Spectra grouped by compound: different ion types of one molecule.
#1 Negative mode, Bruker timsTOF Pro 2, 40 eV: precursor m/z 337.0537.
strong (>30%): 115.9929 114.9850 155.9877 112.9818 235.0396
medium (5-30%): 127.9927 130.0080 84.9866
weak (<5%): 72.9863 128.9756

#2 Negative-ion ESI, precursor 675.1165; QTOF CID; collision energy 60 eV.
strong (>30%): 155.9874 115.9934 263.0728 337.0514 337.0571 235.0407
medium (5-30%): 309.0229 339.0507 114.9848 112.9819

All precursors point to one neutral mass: 338.0610 from 337.0537 as [M-H]-, 338.0619 from 675.1165 as [2M-H]-.
formula: C14H15ClN4O2S
fragments: from the [2M-H]- precursor, 155.9874 C4H2N3O2S-; 112.9819 C3HN2OS-
smiles: O=C(CSc1n[nH]c(=O)[nH]1)NC1(c2ccc(Cl)cc2)CCC1
